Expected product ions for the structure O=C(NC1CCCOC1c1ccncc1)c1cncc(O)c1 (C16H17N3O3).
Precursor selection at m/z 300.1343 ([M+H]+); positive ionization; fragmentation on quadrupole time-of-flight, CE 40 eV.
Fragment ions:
intense (>30%): 134.0609,162.0921
moderate (5-30%): 106.0655
